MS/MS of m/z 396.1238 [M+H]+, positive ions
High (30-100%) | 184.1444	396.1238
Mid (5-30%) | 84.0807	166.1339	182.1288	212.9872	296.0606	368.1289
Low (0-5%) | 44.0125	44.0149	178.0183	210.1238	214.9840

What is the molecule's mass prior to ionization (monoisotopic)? 395.1167. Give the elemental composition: C19H23Cl2N3O2. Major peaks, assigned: 368.1289 C18H24Cl2N3O+; 184.1444 C9H18N3O+; 182.1288 C9H16N3O+; 166.1339 C9H16N3+; 84.0807 C5H10N+. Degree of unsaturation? 9. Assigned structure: N1CCN(C2CCCN(C(=O)C3CC3c3ccc(Cl)cc3Cl)C2)C(=O)C1. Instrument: Orbitrap ID-X. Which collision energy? 20% (normalized).
